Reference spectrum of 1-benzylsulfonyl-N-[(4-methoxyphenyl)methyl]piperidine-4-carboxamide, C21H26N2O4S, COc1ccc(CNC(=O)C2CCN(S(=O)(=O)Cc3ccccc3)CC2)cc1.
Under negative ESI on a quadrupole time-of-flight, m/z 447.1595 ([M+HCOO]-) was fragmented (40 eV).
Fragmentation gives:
dominant (above 30% of base peak) at m/z 247.145 [C14H19N2O2-]; 170.028 [C7H8NO2S-].
intermediate (5-30%) at m/z 401.153 [C21H25N2O4S-]; 78.973 [HNO2S-].
minor (below 5%) at m/z 155.016 [C7H7O2S-]; 121.030; 91.981 [CH2NO2S-].
Ion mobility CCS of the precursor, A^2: 206.8
